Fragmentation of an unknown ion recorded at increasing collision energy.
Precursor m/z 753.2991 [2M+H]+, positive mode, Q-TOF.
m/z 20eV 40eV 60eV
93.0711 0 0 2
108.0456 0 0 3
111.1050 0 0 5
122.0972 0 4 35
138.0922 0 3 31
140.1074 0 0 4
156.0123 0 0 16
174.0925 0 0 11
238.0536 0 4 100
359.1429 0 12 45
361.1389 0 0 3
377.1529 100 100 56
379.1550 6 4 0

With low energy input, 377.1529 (C19H25N2O4S+) is the prominent product ion; with high energy input, 238.0536 (C11H12NO3S+) is.
1. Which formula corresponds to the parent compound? C19H24N2O4S
2. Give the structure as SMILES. O=C(Nc1ccc(S(=O)(=O)N2CC3CC4CC3C2C4O)cc1)C1CCC1
3. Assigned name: N-[4-({2-hydroxy-4-azatricyclo[4.2.1.0,3,7]nonan-4-yl}sulfonyl)phenyl]cyclobutanecarboxamide
